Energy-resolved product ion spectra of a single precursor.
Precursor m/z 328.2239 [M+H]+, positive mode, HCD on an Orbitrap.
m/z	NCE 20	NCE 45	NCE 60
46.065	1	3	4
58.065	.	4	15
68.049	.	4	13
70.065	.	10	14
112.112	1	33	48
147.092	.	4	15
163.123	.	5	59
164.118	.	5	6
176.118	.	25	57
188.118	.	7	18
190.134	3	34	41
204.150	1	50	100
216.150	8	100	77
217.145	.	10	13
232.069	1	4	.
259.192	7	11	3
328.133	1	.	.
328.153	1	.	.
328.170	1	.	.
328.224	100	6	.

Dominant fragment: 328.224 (C17H26N7+) at low energy, 204.150 (C12H18N3+) at high energy.
Formula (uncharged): C17H25N7
What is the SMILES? Cc1nc(C2CC2)nc(N2CCN(CCn3ccnn3)CC2)c1C
Which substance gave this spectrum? 2-cyclopropyl-4,5-dimethyl-6-{4-[2-(1H-1,2,3-triazol-1-yl)ethyl]piperazin-1-yl}pyrimidine
